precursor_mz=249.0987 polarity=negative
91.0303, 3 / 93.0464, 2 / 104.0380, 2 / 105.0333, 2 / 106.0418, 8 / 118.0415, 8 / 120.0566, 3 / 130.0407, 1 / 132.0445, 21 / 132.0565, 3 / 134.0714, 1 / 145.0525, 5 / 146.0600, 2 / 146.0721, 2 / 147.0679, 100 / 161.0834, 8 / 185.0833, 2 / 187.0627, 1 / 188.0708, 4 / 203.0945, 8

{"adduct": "[M-H]-", "neutral_mass": "250.1066", "candidate_formulas": "C6H15ClN8O (+1.0 ppm), C11H14N4O3 (-2.5 ppm), C6H14F4N4O2 (+2.8 ppm); 12 CHNOPSFCl formulas within 10 ppm", "formula": "C11H14N4O3", "precursor_ion": "C11H13N4O3-", "fragments": "203.0945 C10H11N4O-, 161.0834 C8H9N4-, 147.0679 C7H7N4-, 145.0525 C7H5N4-, 132.0565 C7H6N3-, 120.0566 C6H6N3-, 118.0415 C6H4N3-", "neutral_losses": "CH2O2 (formic acid (or H2O + CO)) to 203.0945", "smiles": "Cc1cc2c(NCC(C)(O)C(=O)O)nccn2n1", "name": "2-hydroxy-2-methyl-3-({2-methylpyrazolo[1,5-a]pyrazin-4-yl}amino)propanoic acid", "instrument": "Bruker timsTOF Pro 2", "collision_energy": "40 eV", "ccs": "158.4"}
